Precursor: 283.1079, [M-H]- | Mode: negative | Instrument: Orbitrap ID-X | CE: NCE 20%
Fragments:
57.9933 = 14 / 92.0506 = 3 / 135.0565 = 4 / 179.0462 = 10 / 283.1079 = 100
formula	C16H16N2O3
smiles	O=C(NO)c1cccc(C(=O)NCCc2ccccc2)c1
